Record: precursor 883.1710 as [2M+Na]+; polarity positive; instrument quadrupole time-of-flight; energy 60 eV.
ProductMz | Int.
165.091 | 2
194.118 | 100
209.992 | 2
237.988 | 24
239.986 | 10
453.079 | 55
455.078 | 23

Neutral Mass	430.0907
Formula	C19H18ClF3N2O4
Precursor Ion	C38H36Cl2F6N4NaO8+
Fragments	237.988 C8H4ClF3NO2+, 194.118 C11H16NO2+
Smiles	COc1cc2c(cc1OC)CN(C(=O)Cn1cc(C(F)(F)F)cc(Cl)c1=O)CC2
